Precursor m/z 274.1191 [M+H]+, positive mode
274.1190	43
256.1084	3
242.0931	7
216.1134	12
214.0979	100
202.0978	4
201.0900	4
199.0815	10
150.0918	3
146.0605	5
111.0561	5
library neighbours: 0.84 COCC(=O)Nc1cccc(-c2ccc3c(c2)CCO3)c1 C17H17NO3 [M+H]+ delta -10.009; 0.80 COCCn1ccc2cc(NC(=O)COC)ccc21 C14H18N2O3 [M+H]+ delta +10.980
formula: C14H15N3O3
fragments: 242.0931 C13H12N3O2+; 216.1134 C12H14N3O+; 214.0979 C12H12N3O+; 202.0978 C11H12N3O+; 146.0605 C9H8NO+
groups: amide; methoxy; benzene ring; pyrimidine
smiles: COCC(=O)Nc1ccc(Oc2ncccn2)cc1C
instrument: Bruker timsTOF Pro 2
collision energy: 20 eV
ccs: 171.4
